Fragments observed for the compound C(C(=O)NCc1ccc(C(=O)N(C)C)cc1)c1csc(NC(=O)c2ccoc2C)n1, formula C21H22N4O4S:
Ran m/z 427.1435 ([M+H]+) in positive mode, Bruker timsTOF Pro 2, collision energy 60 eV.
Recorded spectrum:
[90.047   3 <C7H6+>, 91.054   5 <C7H7+>, 105.070   7, 109.029   100 <C6H5O2+>, 118.042   8, 131.050   3 <C9H7O+>, 134.061   4 <C8H8NO+>, 134.097   25 <C9H12N+>, 162.092   4 <C10H12NO+>]
CCS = 189.4
